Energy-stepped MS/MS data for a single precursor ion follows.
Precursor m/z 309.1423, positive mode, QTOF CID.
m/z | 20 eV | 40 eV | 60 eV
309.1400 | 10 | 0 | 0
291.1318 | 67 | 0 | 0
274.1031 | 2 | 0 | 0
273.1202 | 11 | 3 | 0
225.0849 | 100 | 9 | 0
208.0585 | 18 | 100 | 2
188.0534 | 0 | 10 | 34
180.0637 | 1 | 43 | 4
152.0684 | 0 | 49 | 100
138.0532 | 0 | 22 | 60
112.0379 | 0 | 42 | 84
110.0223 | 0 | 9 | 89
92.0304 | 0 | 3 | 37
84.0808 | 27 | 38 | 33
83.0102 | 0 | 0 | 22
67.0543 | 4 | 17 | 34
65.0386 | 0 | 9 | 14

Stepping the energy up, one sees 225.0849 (C8H12F3N2O2+) lose its lead to 152.0684 (C6H9F3N+).
- Ion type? [M+H]+
- For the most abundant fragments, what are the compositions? 291.1318 C13H18F3N2O2+, 273.1202 C13H16F3N2O+, 225.0849 C8H12F3N2O2+, 208.0585 C8H9F3NO2+, 180.0637 C7H9F3NO+, 152.0684 C6H9F3N+, 138.0532 C5H7F3N+, 112.0379 C3H5F3N+
- What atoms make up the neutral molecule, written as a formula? C13H19F3N2O3
- SMILES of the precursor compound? CC1(O)CC(NC(=O)C2CCCN(CC(F)(F)F)C2=O)C1
